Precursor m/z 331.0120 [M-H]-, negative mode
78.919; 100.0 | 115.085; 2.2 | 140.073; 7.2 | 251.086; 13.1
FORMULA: C12H17BrN2O2S
FRAGMENTS: 251.086 C12H15N2O2S-; 140.073 C7H10NO2-; 78.919 Br-
NEUTRAL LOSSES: BrH (hydrogen bromide) to 251.086
RDBE: 5
SMILES: CC(CO)(NC(=O)NCc1ccc(Br)s1)C1CC1
INSTRUMENT: Bruker timsTOF Pro 2
COLLISION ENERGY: stepped 20/40/60 eV
CCS: 170.6
